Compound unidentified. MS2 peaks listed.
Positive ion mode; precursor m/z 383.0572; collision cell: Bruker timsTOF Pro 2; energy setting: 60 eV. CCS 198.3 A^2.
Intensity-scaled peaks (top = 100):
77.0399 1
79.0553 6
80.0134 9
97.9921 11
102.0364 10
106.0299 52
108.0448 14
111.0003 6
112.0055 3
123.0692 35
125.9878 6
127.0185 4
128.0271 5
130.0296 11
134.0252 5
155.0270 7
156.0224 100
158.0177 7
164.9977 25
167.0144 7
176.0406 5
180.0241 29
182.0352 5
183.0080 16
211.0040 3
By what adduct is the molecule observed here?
[M+H]+
Neutral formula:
C17H16Cl2N2O4
Q: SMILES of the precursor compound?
COc1ccc(NC(=O)CC(=O)Nc2ccc(OC)c(Cl)c2)cc1Cl
